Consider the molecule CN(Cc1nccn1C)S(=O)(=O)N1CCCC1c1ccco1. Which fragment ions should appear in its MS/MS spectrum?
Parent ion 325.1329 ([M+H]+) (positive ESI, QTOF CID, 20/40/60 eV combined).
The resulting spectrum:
95.0616 [100], 325.1340 [29], 126.1036 [18], 188.0498 [15], 232.1454 [9]
Ion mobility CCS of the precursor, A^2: 168.3
